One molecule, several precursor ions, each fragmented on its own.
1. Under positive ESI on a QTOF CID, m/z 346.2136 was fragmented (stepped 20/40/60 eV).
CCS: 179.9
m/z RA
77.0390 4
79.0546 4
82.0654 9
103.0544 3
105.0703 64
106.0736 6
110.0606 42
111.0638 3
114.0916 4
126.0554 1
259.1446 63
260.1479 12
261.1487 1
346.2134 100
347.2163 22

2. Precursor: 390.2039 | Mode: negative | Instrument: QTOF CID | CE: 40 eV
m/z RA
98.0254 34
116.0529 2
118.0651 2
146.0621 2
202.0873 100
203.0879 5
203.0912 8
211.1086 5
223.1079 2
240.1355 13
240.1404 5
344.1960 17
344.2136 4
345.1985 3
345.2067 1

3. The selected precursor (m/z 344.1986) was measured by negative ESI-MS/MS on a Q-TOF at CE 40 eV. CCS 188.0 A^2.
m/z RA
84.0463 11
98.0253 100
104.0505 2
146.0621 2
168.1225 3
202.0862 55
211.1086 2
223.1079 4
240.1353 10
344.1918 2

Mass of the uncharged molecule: 345.2063 from 346.2136 as [M+H]+, 345.2057 from 390.2039 as [M+HCOO]-, 345.2059 from 344.1986 as [M-H]-.
FORMULA	C19H27N3O3
FRAGMENTS	from the [M+HCOO]- precursor, 240.1355 C11H18N3O3-; 202.0873 C12H12NO2-; 98.0254 C4H4NO2-
SMILES	Cc1ccccc1CNC(=O)C1CC(=O)N(CCN2CCOCC2)C1
